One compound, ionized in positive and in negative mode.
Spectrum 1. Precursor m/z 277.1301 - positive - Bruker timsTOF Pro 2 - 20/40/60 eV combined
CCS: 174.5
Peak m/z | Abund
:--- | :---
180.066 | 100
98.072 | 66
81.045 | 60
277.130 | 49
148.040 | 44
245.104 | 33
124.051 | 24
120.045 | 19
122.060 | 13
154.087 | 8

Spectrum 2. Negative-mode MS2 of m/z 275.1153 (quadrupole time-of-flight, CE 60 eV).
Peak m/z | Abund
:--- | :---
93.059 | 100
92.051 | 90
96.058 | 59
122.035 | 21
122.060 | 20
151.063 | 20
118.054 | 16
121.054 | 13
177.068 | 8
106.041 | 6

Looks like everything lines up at 276.1228 from 277.1301 as [M+H]+; 276.1226 from 275.1153 as [M-H]- neutral.
From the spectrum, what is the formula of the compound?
C13H16N4O3
Can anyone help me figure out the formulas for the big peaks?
from the [M-H]- precursor, 122.060 C7H8NO-; 122.035 C5H4N3O-; 96.058 C4H6N3-; 93.059 C6H7N-; 92.051 C6H6N-
What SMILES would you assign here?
COC(=O)c1c(C)[nH]c(C(=O)Nc2c[nH]nc2C)c1C
